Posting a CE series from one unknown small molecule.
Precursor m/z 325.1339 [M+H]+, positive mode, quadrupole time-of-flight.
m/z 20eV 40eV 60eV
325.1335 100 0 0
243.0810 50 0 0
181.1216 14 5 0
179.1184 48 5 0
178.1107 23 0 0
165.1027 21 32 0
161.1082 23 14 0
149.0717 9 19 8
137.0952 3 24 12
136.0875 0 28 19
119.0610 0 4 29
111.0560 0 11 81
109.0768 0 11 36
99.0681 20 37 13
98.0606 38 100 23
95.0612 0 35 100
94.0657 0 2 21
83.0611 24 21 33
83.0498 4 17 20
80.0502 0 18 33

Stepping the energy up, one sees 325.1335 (C14H21N4O3S+) lose its lead to 95.0612 (C5H7N2+).
- What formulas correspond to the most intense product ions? 243.0810 C10H15N2O3S+, 165.1027 C9H13N2O+, 149.0717 C8H9N2O+, 136.0875 C7H10N3+, 119.0610 C7H7N2+, 111.0560 C5H7N2O+, 109.0768 C6H9N2+, 98.0606 C5H8NO+
- Which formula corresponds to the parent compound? C14H20N4O3S
- Translate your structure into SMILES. Cn1cc(C2OCCCC2NS(=O)(=O)CC2(C#N)CC2)cn1
